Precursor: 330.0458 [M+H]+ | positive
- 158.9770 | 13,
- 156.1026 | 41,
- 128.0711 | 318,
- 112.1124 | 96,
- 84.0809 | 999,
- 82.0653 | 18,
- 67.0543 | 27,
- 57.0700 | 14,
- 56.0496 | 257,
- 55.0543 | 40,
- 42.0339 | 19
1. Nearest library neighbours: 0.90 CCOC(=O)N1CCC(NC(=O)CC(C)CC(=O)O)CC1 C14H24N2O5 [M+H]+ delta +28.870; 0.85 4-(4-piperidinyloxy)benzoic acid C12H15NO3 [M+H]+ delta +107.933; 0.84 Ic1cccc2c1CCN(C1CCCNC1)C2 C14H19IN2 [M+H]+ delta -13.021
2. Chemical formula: C12H16BrN3O3
3. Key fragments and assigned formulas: 156.1026 C8H14NO2+, 128.0711 C6H10NO2+, 112.1124 C7H14N+, 84.0809 C5H10N+, 56.0496 C3H6N+
4. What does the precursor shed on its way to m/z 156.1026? C4H3BrN2O
5. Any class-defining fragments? 84.0809 = tetrahydropyridinium (piperidine type)
6. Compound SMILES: CCOC(=O)N1CCCC(Oc2ncc(Br)cn2)C1
7. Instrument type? Orbitrap ID-X
8. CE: NCE 60
